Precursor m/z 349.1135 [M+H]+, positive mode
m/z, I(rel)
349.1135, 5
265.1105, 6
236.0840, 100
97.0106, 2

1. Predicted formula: C18H21ClN2OS
2. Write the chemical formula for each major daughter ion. 265.1105 C14H18ClN2O+, 236.0840 C13H15ClNO+
3. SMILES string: O=C(NCc1cccs1)N1CCCCC(c2ccc(Cl)cc2)C1
4. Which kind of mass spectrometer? Orbitrap ID-X
5. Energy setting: NCE 20%
